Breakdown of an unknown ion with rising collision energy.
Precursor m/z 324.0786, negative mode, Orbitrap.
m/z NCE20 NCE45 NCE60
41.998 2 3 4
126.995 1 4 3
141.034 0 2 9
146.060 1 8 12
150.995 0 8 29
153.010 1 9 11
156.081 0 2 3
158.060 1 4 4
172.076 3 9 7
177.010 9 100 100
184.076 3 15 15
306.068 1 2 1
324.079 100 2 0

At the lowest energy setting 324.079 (C19H15ClNO2-) is the base peak; at the highest, 177.010 (C10H6ClO-) is.
{"adduct": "[M-H]-", "formula": "C19H16ClNO2", "smiles": "Cc1cccc(C)c1NC(=O)C1=Cc2cc(Cl)ccc2OC=C1"}
